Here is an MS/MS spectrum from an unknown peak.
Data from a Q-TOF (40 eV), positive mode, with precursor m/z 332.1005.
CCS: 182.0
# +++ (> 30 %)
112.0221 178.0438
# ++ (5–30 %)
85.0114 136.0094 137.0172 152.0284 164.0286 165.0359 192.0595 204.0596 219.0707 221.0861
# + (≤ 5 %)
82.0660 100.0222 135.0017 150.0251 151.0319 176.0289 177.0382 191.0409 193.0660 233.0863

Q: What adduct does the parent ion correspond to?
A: [M+H]+
Q: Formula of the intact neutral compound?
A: C15H17N5S2
Q: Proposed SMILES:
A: Cc1ncsc1CN1CCN(c2ncnc3sccc23)CC1
Q: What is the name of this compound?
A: 1-[(4-methyl-1,3-thiazol-5-yl)methyl]-4-{thieno[2,3-d]pyrimidin-4-yl}piperazine
